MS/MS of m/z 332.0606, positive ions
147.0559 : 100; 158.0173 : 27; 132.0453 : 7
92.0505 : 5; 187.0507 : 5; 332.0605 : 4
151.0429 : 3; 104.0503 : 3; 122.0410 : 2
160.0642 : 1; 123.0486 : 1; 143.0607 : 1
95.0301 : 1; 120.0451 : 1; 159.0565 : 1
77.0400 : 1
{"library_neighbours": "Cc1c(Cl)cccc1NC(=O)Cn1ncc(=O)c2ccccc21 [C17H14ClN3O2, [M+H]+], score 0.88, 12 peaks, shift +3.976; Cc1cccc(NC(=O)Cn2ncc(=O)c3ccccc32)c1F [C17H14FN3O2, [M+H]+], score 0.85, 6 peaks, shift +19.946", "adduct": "[M+H]+", "candidate_formulas": "C16H11ClFN3O2 (+2.8 ppm), C11H17ClF2NO4P (-5.6 ppm), C9H16ClF2N5S2 (+8.9 ppm); 84 CHNOPSFCl formulas within 10 ppm", "formula": "C16H11ClFN3O2", "smiles": "O=C(Cn1ncc(=O)c2ccccc21)Nc1cc(F)ccc1Cl", "name": "N-(2-chloro-5-fluorophenyl)-2-(4-oxo-1,4-dihydrocinnolin-1-yl)acetamide", "instrument": "Bruker timsTOF Pro 2", "collision_energy": "40 eV", "ccs": "176.3"}
